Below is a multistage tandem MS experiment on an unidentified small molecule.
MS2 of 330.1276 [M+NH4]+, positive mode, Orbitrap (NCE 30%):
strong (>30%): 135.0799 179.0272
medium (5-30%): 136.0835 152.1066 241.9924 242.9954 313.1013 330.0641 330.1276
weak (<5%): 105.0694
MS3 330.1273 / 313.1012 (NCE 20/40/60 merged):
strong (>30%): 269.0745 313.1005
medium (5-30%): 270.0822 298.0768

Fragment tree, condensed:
C17H20N3O2S+, minus H3N gives C17H17N2O2S+
{"formula": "C17H16N2O2S", "smiles": "Cc1ccccc1NC(=O)NCc1ccc(-c2cccs2)o1"}
